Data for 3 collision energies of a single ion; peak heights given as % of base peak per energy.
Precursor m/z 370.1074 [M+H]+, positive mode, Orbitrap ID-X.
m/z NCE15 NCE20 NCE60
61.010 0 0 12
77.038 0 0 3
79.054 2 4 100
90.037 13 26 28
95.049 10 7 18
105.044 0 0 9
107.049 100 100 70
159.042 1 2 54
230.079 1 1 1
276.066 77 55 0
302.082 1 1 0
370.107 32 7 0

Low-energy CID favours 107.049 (C7H7O+), whereas high-energy CID favours 79.054 (C6H7+).
Q: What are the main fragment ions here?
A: 276.066 C12H13F3NOS+, 159.042 C8H6F3+, 107.049 C7H7O+, 95.049 C6H7O+, 90.037 C3H8NS+, 79.054 C6H7+, 61.010 C2H5S+
Q: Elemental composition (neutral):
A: C18H18F3NO2S
Q: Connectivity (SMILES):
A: O=C(Cc1ccc(C(F)(F)F)cc1)N1CCSC(c2ccco2)CC1
